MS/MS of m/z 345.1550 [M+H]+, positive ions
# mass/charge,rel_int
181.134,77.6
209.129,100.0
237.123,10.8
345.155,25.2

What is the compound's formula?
C17H20N4O4
Annotate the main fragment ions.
209.129 C11H17N2O2+, 181.134 C10H17N2O+
Which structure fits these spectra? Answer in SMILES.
O=C1NC2(CCCCCCC2)C(=O)N1Cc1nc(-c2ccoc2)no1
Putative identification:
3-{[3-(furan-3-yl)-1,2,4-oxadiazol-5-yl]methyl}-1,3-diazaspiro[4.7]dodecane-2,4-dione
Which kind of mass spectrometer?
Bruker timsTOF Pro 2
Which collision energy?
20 eV
Collision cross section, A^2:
182.5
